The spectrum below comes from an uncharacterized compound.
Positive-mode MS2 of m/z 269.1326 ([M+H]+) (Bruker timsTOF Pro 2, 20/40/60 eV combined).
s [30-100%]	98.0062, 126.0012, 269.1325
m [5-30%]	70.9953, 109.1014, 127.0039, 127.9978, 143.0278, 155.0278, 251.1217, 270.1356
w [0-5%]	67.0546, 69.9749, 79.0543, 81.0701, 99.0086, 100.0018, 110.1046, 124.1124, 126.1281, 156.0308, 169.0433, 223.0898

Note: [M+H]+ assumed; M = 269.1326 - 1.0073 = 268.1253 Da.
How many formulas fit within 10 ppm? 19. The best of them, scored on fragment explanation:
C10H21FN2O3S -1.4 ppm, 14%
C13H20N2O2S +2.9 ppm, 84%
C11H25O3PS -3.3 ppm, 13%
C11H22FO4P +5.0 ppm, 12%
C8H21ClN6S +6.1 ppm, 14%
Peak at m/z 251.1217: consistent with C13H19N2OS+ from C13H20N2O2S, impossible for C8H21ClN6S.
Fragment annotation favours C13H20N2O2S, with a +2.9 ppm error and RDBE of 5.
Breaking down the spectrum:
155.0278 C6H7N2OS+, loss of C7H14O
143.0278 C5H7N2OS+, loss of C8H14O
126.0012 C5H4NOS+, loss of C8H17NO
109.1014 C8H13+, loss of C5H8N2O2S
98.0062 C4H4NS+, loss of C9H17NO2
Candidate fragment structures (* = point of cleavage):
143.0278 *N(*)C(=O)c1cc(C)sn1
126.0012 *C(=O)c1cc(C)sn1
98.0062 *c1cc(C)sn1
Identified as 2-[1-(5-methyl-1,2-thiazole-3-carbonyl)azepan-4-yl]ethan-1-ol (C13H20N2O2S); SMILES: Cc1cc(C(=O)N2CCCC(CCO)CC2)ns1
